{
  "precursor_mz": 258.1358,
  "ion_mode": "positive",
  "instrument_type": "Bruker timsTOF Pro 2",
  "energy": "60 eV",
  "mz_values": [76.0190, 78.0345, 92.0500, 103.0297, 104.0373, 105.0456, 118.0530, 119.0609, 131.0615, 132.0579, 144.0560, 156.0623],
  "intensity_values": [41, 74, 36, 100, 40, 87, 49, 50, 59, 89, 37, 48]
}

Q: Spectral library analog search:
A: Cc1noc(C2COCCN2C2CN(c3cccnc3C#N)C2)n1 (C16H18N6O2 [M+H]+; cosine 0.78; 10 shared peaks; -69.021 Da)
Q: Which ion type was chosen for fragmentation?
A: [M+H]+
Q: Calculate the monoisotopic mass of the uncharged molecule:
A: 257.1277
Q: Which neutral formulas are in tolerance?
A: C13H15N5O (+3.4 ppm), C13H23NS2 (+5.2 ppm), C10H21F2NO2S (+9.4 ppm); 13 CHNOPSFCl formulas within 10 ppm
Q: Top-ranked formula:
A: C13H15N5O
Q: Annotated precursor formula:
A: C13H16N5O+
Q: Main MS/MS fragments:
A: 132.0579 C7H6N3+, 105.0456 C6H5N2+, 103.0297 C6H3N2+
Q: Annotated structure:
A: CN1CC2CN(c3cnccc3C#N)CCN2C1=O
